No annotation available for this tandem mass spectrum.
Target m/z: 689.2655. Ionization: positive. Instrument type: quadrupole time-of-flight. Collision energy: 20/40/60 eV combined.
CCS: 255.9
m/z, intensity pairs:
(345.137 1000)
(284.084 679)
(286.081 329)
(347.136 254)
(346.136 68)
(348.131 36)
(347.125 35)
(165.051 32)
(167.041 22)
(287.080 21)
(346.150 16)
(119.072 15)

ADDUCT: [2M+H]+
FORMULA: C19H21ClN2O2
SMILES: c1ccc(C(=O)NCCO)cc1NC1CC(c2ccccc2Cl)C1
